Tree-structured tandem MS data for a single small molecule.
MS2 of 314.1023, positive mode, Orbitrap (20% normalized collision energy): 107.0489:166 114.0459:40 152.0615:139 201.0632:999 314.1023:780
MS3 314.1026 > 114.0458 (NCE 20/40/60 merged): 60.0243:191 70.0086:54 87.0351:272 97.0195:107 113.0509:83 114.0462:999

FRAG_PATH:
C13H12F4N5+ -(C9H7F3N2)-> C4H5FN3+
adduct	[M+H]+
formula	C13H11F4N5
smiles	Fc1cncnc1NC1CN(c2cc(C(F)(F)F)ccn2)C1
